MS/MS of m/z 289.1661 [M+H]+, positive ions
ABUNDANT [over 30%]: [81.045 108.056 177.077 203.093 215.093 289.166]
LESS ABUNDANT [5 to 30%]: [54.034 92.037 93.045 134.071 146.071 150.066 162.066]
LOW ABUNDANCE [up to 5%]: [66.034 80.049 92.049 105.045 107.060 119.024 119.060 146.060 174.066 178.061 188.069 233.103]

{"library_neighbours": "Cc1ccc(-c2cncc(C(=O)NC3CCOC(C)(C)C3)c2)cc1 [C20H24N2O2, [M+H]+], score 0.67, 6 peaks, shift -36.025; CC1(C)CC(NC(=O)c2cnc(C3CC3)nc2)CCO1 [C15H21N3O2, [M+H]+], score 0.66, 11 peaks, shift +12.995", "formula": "C15H20N4O2", "precursor_ion": "C15H21N4O2+", "fragments": "215.093 C11H11N4O+; 203.093 C10H11N4O+; 177.077 C8H9N4O+; 162.066 C8H8N3O+; 54.034 C3H4N+", "smiles": "Cc1nnc2ccc(C(=O)NC3CCOC(C)(C)C3)cn12", "instrument": "Orbitrap ID-X, MSn scans merged into one pseudo-MS2", "collision_energy": "stepped or merged NCE 20/40/45/60"}
